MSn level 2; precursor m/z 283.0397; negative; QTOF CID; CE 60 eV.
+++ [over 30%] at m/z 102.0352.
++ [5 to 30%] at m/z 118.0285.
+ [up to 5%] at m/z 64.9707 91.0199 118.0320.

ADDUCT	[M-H]-
NEUTRAL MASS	284.0467
CANDIDATE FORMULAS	C11H18ClFOS2 (-0.7 ppm), C11H12N2O5S (+1.0 ppm), C8H13FN2O6S (-3.0 ppm), C11H15ClF2O2S (+7.2 ppm), C9H9FN6O2S (-7.7 ppm); 52 CHNOPSFCl formulas within 10 ppm
FORMULA	C11H12N2O5S
FRAGMENTS	118.0285 C7H4NO-; 102.0352 C7H4N-
NAME	2-(N-methyl-4-cyano-2-methoxybenzenesulfonamido)acetic acid
SMILES	COc1cc(C#N)ccc1S(=O)(=O)N(C)CC(=O)O
